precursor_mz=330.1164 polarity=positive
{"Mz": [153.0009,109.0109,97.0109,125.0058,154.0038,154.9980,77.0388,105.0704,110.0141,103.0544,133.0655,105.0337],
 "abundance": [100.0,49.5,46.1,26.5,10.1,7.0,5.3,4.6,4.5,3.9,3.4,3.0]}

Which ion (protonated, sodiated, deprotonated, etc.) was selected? [M+H]+
What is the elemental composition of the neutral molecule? C18H19NO3S
Do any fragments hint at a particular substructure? 105.0337 = benzoyl; 77.0388 = phenyl
Structure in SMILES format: CCS(=O)c1ccccc1C(=O)NC1c2ccccc2CC1O
Instrument: Bruker timsTOF Pro 2
CE: 60 eV
CCS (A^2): 173.4
